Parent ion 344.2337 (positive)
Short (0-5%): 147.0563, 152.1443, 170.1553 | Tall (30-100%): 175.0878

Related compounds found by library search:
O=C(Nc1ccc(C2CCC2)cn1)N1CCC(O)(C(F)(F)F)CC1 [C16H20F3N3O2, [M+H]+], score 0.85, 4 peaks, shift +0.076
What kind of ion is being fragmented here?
[M+H]+
Possible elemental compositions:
C12H31ClFN7O (+0.5 ppm), C20H29N3O2 (+1.3 ppm), C15H32F3N3S (-1.4 ppm), C18H34NO3P (-3.5 ppm), C13H26FN9O (+5.8 ppm); 21 CHNOPSFCl formulas within 10 ppm
Provide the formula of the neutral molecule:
C20H29N3O2
Write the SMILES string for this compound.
O=C(Nc1cnc2c(c1)CCCC2)N1CCC(O)C(C2CCCC2)C1
Which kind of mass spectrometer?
Bruker timsTOF Pro 2
Collision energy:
40 eV
Collision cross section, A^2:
193.3
